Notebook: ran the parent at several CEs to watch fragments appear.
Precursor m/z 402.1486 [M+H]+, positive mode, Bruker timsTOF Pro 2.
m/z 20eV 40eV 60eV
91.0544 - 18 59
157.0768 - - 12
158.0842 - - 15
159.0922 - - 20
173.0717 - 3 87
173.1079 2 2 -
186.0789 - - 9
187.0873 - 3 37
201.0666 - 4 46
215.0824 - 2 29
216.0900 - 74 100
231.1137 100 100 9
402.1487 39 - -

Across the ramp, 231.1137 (C13H15N2O2+) is the base peak at the low end and 216.0900 (C12H12N2O2+) at the high end.
FRAGMENTS	231.1137 C13H15N2O2+; 216.0900 C12H12N2O2+; 215.0824 C12H11N2O2+; 187.0873 C11H11N2O+; 91.0544 C7H7+
FORMULA	C20H23N3O4S
NAME	N-[(3,5-dimethoxyphenyl)(1-methyl-1H-imidazol-2-yl)methyl]-1-phenylmethanesulfonamide
SMILES	COc1cc(OC)cc(C(NS(=O)(=O)Cc2ccccc2)c2nccn2C)c1
